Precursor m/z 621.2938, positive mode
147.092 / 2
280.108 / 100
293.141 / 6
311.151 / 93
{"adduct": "[2M+H]+", "formula": "C17H18N4O2", "rdbe": "11", "smiles": "CNC(=O)c1ccc(C)c(NC(=O)c2ccnc(C3CC3)n2)c1", "instrument": "Bruker timsTOF Pro 2", "collision_energy": "40 eV", "ccs": "238.3"}
